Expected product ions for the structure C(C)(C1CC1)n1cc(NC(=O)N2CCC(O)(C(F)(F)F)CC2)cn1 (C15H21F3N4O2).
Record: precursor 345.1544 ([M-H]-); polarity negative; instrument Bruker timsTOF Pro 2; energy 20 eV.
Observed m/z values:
Peak m/z,Abund,Ion
275.152,100,C14H19N4O2-
205.110,59,C10H13N4O-
193.110,30,C9H13N4O-
168.064,30,C6H9F3NO-
98.061,30,C5H8NO-
345.154,9,C15H20F3N4O2-
